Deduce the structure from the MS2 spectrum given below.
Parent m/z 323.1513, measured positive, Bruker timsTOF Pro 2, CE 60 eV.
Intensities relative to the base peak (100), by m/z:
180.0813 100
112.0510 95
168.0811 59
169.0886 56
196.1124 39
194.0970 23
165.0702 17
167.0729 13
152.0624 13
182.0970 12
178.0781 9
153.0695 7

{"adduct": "[M+H]+", "neutral_mass": "322.1430", "precursor_ion": "C18H19N4O2+", "fragments": "196.1124 C14H14N+, 180.0813 C13H10N+, 169.0886 C12H11N+, 168.0811 C12H10N+, 112.0510 C4H6N3O+", "formula": "C18H18N4O2", "smiles": "n1(CC(=O)N(C)c2ccccc2-c2ccccc2)ncn(C)c1=O"}
